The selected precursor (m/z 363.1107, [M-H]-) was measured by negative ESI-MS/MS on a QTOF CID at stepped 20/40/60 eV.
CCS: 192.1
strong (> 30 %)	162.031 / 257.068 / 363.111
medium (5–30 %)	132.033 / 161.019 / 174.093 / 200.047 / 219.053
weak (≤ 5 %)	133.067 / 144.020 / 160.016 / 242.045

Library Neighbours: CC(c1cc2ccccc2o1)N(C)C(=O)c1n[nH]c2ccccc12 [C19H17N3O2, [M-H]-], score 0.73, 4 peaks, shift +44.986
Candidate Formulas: C19H16N4O4 (+2.3 ppm), C9H23ClFN6O4P (-3.1 ppm), C8H17F4N8O2P (+8.7 ppm); 111 CHNOPSFCl formulas within 10 ppm
Formula: C19H16N4O4
Precursor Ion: C19H15N4O4-
Fragments: 219.053 C9H7N4O3-, 174.093 C11H12NO-, 162.031 C7H4N3O2-
Groups: amide, nitro, benzene ring, furan, pyrazole
Name: N-[1-(1-benzofuran-2-yl)ethyl]-N-methyl-5-nitro-1H-indazole-3-carboxamide
Smiles: CC(c1cc2ccccc2o1)N(C)C(=O)c1n[nH]c2ccc([N+](=O)[O-])cc12
